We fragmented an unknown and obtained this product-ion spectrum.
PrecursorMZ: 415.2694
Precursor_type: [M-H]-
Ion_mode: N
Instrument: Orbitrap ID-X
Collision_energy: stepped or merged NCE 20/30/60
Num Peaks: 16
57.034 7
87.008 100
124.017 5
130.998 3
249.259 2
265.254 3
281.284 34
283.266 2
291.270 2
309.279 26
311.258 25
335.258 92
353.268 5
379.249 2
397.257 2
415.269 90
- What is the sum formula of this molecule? C22H40O7
- Assigned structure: CCCCCCCCCCCCCCCCC(C(=O)O)C(O)(CC(=O)O)C(=O)O
- Name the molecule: Agaric acid
- Which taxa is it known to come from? Ischnoderma benzoinum
